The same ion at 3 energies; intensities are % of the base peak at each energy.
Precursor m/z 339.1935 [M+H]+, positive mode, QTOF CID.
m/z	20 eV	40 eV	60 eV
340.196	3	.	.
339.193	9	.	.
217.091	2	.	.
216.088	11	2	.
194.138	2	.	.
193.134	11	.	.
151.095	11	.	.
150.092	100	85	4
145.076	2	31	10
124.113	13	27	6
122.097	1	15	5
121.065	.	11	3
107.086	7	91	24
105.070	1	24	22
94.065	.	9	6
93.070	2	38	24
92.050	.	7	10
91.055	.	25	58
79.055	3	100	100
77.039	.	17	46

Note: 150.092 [C9H12NO+] is the top peak at low CE, replaced by 79.055 [C6H7+] once the energy is high.
Formula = C18H22N6O
Smiles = CC(NC(=O)N1CC2CC=CCC2C1)c1nnnn1-c1ccccc1
